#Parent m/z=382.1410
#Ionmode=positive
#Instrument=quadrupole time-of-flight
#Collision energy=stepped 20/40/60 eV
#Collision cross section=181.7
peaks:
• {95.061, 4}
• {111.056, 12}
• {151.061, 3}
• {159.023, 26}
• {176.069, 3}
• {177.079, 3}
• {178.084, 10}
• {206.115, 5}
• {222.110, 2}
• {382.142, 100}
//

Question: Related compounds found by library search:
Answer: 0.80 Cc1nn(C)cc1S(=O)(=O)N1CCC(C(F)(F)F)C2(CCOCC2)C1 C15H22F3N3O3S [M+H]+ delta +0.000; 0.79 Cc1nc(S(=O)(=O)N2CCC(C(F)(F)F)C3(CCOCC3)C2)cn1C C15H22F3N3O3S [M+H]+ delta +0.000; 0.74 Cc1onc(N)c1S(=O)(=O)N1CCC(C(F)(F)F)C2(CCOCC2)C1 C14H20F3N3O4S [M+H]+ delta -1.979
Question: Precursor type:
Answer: [M+H]+
Question: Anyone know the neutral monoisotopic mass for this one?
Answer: 381.1334
Question: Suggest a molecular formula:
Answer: C15H22F3N3O3S
Question: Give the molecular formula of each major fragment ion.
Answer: 206.115 C10H15F3N+, 178.084 C8H11F3N+, 159.023 C5H7N2O2S+
Question: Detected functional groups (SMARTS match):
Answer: sulfonamide, piperidine, pyrazole, trifluoromethyl
Question: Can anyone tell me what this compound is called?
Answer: 2-[(1,4-dimethyl-1H-pyrazol-5-yl)sulfonyl]-5-(trifluoromethyl)-9-oxa-2-azaspiro[5.5]undecane
Question: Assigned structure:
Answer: Cc1cnn(C)c1S(=O)(=O)N1CCC(C(F)(F)F)C2(CCOCC2)C1
